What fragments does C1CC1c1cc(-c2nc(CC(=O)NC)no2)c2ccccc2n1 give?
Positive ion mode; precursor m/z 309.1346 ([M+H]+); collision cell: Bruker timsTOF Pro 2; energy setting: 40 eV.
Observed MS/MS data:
169.0894 = 100 [C12H11N+] | 168.0814 = 26 [C12H10N+] | 238.0979 = 23 [C14H12N3O+] | 128.0502 = 15 [C9H6N+] | 195.0923 = 14 | 142.0659 = 14 [C10H8N+]
CCS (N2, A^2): 179.0
